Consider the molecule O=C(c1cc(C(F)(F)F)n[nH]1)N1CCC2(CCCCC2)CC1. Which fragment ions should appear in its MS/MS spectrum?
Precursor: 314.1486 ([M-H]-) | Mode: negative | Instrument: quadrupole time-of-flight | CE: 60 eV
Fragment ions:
+++ (>30%): [65.015 / 135.018 [C4H2F3N2-] / 314.149 [C15H19F3N3O-]]
++ (5-30%): [66.999 / 94.993 / 134.009 [C4HF3N2-] / 162.005 [C5HF3N2O-] / 163.013 [C5H2F3N2O-] / 190.023 [C6H3F3N3O-] / 266.134]
+ (<5%): [68.997 [CF3-] / 204.038 / 204.041 [C7H5F3N3O-] / 244.071 [C10H9F3N3O-] / 246.129 / 312.133]
CCS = 176.3
